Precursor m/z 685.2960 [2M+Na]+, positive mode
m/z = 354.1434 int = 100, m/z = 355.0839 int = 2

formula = C17H21N3O4
rdbe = 9
instrument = Bruker timsTOF Pro 2
collision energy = 40 eV
ccs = 245.4
